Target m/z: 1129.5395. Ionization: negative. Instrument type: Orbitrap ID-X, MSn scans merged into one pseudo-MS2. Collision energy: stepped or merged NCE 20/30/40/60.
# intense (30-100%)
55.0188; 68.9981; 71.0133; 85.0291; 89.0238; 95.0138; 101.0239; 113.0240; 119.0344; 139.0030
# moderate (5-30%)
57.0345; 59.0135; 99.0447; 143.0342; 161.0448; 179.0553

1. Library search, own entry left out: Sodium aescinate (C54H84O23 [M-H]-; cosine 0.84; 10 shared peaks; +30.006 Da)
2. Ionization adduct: [M-H]-
3. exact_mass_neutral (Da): 1130.5509
4. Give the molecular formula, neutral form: C55H86O24
5. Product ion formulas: 113.0240 C5H5O3-; 101.0239 C4H5O3-; 95.0138 C5H3O2-; 89.0238 C3H5O3-; 85.0291 C4H5O2-; 71.0133 C3H3O2-; 68.9981 C3HO2-; 55.0188 C3H3O-
6. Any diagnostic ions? 113.0240 = hexuronic-acid or hexose ring fragment, 59.0135 = acetate or sugar cross-ring ion
7. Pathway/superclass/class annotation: Terpenoids > Triterpenoids > Oleanane triterpenoids
8. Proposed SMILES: CC=C(C)C(=O)OC1C(O)C2(COC(C)=O)C(O)CC3(C)C(=CCC4C5(C)CCC(OC6OC(C(=O)O)C(OC7OC(CO)C(O)C(O)C7O)C(O)C6OC6OC(CO)C(O)C(O)C6O)C(C)(CO)C5CCC43C)C2CC1(C)C
9. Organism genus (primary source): Aesculus
